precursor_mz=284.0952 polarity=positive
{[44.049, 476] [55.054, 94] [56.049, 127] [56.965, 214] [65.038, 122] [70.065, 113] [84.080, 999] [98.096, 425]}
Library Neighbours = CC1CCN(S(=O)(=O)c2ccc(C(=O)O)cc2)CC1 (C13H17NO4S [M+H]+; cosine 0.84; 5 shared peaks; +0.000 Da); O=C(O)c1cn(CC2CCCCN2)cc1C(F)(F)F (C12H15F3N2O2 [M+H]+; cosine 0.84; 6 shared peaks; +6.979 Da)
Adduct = [M+H]+
Formula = C13H17NO4S
Fragments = 98.096 C6H12N+; 84.080 C5H10N+; 44.049 C2H6N+
Smiles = CC1CCCN(S(=O)(=O)c2ccc(C(=O)O)cc2)C1
Instrument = Orbitrap ID-X
Collision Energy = NCE 60%
